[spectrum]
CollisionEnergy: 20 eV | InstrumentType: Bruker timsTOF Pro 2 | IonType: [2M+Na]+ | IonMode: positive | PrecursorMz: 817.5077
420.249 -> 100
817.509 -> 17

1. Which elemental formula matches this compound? C21H31N7O
2. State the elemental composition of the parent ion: C42H62N14NaO2+
